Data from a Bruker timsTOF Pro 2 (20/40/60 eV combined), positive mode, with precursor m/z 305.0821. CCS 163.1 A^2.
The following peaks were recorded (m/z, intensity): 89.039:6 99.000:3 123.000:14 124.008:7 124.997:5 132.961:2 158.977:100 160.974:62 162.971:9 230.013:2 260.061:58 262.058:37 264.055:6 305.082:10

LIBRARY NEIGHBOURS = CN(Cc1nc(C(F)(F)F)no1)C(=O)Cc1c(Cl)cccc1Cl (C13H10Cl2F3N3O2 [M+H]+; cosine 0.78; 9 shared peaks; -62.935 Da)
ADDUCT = [M+H]+
FORMULA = C13H18Cl2N2O2
PRECURSOR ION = C13H19Cl2N2O2+
FRAGMENTS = 260.061 C12H16Cl2NO+; 158.977 C7H5Cl2+; 124.008 C7H5Cl+; 123.000 C7H4Cl+; 89.039 C7H5+
SMILES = COCCN(Cc1cc(Cl)ccc1Cl)C(C)C(N)=O
